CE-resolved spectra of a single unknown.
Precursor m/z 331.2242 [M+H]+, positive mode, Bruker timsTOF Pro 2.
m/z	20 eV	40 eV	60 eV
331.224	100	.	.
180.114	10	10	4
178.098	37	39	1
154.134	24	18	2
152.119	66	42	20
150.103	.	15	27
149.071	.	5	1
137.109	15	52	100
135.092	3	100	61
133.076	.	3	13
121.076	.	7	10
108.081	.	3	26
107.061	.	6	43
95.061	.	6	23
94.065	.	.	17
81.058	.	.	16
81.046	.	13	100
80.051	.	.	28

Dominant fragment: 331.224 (C17H27N6O+) at low energy, 137.109 (C8H13N2+) at high energy.
- So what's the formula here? C17H26N6O
- What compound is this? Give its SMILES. O=C(NCCc1c(C)nn(C)c1C)N1CCC(c2ccn[nH]2)CC1
- What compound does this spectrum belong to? 4-(1H-pyrazol-5-yl)-N-[2-(1,3,5-trimethyl-1H-pyrazol-4-yl)ethyl]piperidine-1-carboxamide
